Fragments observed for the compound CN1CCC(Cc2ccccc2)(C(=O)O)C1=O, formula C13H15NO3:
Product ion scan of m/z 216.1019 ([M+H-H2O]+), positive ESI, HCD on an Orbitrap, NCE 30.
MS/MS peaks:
(91.054,8)
(129.070,4)
(131.085,100)
(157.065,5)
(159.080,64)
(160.112,3)
(170.096,4)
(188.107,8)
(198.092,4)
(216.102,51)
